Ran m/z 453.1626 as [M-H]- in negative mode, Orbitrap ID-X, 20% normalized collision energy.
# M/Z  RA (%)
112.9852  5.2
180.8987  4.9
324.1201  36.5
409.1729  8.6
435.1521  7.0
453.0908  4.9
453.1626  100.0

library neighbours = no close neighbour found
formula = C20H22N8O5
rdbe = 14
class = Organic acids and derivatives > Carboxylic acids and derivatives > Amino acids, peptides, and analogues
smiles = CN(Cc1cnc2nc(N)nc(N)c2n1)c1ccc(C(=O)NC(CCC(=O)O)C(=O)O)cc1
name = methotrexate
